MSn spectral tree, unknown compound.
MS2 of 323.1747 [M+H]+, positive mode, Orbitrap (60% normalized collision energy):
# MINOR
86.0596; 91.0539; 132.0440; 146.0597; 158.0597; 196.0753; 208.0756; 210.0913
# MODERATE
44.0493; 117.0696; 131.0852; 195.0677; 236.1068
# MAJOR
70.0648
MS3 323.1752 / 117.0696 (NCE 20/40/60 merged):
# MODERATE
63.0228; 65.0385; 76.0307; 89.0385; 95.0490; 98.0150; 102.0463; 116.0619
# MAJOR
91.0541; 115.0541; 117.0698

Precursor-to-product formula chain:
C20H23N2O2+, minus C11H14N2O2 gives C9H9+
Formula	C20H22N2O2
Smiles	C(=C)C12CN(C)C3C4COC(CC41)C1(C(=O)Nc4ccccc41)C32
Name	Gelsemine
